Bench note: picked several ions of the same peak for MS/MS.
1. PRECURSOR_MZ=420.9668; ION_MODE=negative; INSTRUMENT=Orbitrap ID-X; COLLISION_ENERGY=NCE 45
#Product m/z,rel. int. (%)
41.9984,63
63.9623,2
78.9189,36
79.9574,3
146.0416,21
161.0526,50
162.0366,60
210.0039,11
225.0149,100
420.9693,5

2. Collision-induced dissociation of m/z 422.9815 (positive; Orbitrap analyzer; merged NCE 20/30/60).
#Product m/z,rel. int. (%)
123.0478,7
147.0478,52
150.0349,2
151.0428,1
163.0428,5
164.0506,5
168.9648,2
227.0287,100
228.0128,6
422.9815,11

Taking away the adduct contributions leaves 421.9741 from 420.9668 as [M-H]-, 421.9742 from 422.9815 as [M+H]+.
1. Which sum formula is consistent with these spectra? C17H12BrFN2O3S
2. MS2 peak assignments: from the [M-H]- precursor, 225.0149 C9H6FN2O2S-, 210.0039 C9H5FNO2S-, 146.0416 C9H5FN-, 78.9189 Br-, 41.9984 CNO-
3. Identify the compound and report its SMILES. O=C(Cc1ccc(Br)cc1)NS(=O)(=O)c1ccc(F)c2ncccc12
